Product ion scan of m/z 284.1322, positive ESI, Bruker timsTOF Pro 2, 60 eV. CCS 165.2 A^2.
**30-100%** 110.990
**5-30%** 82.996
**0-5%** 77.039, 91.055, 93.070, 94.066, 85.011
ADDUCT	[M+H]+
NEUTRAL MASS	283.1242
PRECURSOR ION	C14H22NO3S+
FRAGMENTS	110.990 C5H3OS+; 82.996 C4H3S+; 77.039 C6H5+
FORMULA	C14H21NO3S
RDBE	5
GROUPS	amide; alcohol; thiophene
SMILES	CCOC1CC(O)(CNC(=O)c2cccs2)C1(C)C
